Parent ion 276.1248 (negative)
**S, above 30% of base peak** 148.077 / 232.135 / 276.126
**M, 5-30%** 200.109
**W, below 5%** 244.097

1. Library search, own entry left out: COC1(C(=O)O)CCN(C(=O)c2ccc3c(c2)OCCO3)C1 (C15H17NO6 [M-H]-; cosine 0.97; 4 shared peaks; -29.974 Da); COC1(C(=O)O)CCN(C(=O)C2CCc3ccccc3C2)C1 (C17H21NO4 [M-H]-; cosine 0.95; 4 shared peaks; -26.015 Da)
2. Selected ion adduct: [M-H]-
3. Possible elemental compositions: C8H16F5N5 (-1.8 ppm), C15H19NO4 (+2.4 ppm), C13H24FNS2 (-4.8 ppm), C6H18F3N7S (+8.8 ppm); 16 CHNOPSFCl formulas within 10 ppm
4. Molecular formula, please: C15H19NO4
5. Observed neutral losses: CO2 (carbon dioxide) to 232.135
6. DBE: 7
7. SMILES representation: CCc1ccccc1C(=O)N1CCC(OC)(C(=O)O)C1
8. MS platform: Bruker timsTOF Pro 2
9. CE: 20 eV
10. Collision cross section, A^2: 168.3
